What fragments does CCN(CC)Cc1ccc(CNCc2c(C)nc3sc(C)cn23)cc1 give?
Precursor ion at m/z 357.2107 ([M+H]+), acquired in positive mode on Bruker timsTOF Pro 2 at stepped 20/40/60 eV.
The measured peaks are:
**30-100%** 153.0484; 165.0484; 357.2118
**5-30%** 117.0578; 132.0811
**0-5%** 105.0702; 109.0763; 284.1227
